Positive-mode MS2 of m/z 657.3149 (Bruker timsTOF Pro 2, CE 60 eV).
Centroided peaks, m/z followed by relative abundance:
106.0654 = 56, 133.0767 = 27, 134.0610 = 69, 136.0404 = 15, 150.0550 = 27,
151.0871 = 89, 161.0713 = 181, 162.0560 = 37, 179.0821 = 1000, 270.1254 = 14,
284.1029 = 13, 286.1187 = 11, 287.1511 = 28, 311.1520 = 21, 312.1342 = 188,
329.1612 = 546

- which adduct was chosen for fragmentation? [2M+H]+
- Neutral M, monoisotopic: 328.1535
- Which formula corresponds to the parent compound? C17H20N4O3
- Main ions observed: 329.1612 C17H21N4O3+; 312.1342 C17H18N3O3+; 179.0821 C9H11N2O2+; 161.0713 C9H9N2O+; 151.0871 C8H11N2O+
- Substructure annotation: amide; secondary amine; benzene ring; piperidine
- Connectivity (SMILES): C1CNCCC1c1ocnc1C(=O)Nc1cccc(NC(C)=O)c1
- Known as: N-(3-acetamidophenyl)-5-(piperidin-4-yl)-1,3-oxazole-4-carboxamide
